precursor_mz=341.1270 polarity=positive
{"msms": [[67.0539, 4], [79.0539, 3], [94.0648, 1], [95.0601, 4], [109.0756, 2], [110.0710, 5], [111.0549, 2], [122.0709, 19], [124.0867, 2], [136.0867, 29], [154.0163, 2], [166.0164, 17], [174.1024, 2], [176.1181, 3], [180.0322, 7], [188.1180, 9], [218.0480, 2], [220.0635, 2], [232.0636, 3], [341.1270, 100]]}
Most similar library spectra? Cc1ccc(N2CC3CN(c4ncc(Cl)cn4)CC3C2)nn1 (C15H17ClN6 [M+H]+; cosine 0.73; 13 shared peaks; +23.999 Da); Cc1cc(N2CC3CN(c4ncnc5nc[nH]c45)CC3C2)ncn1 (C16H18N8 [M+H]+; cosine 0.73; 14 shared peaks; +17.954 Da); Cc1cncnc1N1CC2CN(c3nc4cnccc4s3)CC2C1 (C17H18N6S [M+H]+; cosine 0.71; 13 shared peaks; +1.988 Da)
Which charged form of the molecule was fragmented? [M+H]+
Which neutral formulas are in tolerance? C9H18ClF5N6 (-1.3 ppm), C17H17ClN6 (-1.8 ppm), C12H14F2N8O2 (-3.1 ppm), C10H13F5N8 (+4.1 ppm), C13H18FN6O2P (-4.6 ppm); 33 CHNOPSFCl formulas within 5 ppm
Formula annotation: C17H17ClN6
PRECURSOR_FORMULA: C17H18ClN6+
Molecular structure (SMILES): Cc1ccnc(N2CC3CN(c4ncc(C#N)cc4Cl)CC3C2)n1
MS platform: Orbitrap ID-X
CE: stepped or merged NCE 20/45/60
